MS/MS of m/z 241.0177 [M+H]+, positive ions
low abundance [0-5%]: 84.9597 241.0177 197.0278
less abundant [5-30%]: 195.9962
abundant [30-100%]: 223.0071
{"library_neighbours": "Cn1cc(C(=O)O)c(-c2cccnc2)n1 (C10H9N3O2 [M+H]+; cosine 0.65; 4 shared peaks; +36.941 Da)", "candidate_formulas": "C11H4N4OS (-0.7 ppm), C10H6ClFN2O2 (+1.0 ppm), C11H10ClO2P (-1.1 ppm), C8H2F2N4O3 (+3.9 ppm), C6H4F4N4S (+4.8 ppm); 13 CHNOPSFCl formulas within 5 ppm", "formula": "C10H6ClFN2O2", "rdbe": "8", "smiles": "O=C(O)c1cn[nH]c1-c1ccc(F)c(Cl)c1", "instrument": "Orbitrap ID-X", "collision_energy": "30% (normalized)"}
